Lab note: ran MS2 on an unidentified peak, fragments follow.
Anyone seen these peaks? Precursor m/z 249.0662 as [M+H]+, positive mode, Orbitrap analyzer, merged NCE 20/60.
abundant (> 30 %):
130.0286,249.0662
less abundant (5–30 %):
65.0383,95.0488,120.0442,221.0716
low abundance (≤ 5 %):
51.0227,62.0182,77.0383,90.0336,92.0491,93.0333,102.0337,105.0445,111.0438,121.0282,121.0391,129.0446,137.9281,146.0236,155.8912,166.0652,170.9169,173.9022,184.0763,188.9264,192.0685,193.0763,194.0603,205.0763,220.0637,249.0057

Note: [M+H]+ assumed; M = 249.0662 - 1.0073 = 248.0589 Da.
Searched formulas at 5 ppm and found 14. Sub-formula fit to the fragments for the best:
C7H10ClFN6O +0.2 ppm, 88%
C6H10FN6O2P +0.9 ppm, 93%
C15H8N2O2 +1.4 ppm, 92%
C12H9FN2O3 -3.2 ppm, 88%
Candidate C15H8N2O2 preferred (+1.4 ppm, RDBE 13); candidates such as C6H10FN6O2P achieve the same coverage only with more heteroatom kinds.
Annotated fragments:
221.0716 C14H9N2O+, loss of carbon monoxide (CO)
192.0685 C13H8N2+, loss of C2HO2
130.0286 C8H4NO+, loss of C7H5NO
Matched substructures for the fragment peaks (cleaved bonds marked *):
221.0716 *c1ccccc1-n1c(*)nc2ccccc2c1=O
The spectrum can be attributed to Tryptanthrin, C15H8N2O2, O=C1c2ccccc2-n2c1nc1ccccc1c2=O.
